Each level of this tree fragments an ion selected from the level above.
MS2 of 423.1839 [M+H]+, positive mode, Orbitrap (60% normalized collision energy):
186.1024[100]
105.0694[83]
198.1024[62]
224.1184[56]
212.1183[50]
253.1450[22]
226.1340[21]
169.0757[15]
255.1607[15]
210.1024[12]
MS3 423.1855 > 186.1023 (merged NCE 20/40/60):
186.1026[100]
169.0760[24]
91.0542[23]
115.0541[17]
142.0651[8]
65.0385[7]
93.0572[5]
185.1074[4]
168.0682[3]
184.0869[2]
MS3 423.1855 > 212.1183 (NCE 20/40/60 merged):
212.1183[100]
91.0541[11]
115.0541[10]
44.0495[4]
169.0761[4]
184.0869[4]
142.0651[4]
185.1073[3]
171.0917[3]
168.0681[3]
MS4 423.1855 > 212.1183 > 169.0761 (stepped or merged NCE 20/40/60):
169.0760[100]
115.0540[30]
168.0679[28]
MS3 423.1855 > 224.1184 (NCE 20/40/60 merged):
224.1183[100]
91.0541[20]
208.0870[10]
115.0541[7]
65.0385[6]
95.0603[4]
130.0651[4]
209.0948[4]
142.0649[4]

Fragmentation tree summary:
C23H27N4O2S+ -(C12H15NO2S)-> C11H12N3+
C23H27N4O2S+ -(C10H13NO2S)-> C13H14N3+ -(C2H5N)-> C11H9N2+
C23H27N4O2S+ -(C9H13NO2S)-> C14H14N3+
1. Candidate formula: C23H26N4O2S
2. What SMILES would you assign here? c1ccc(C)c(-c2ccc(N3CCN(S(=O)(=O)CCc4ccccc4)CC3)nn2)c1
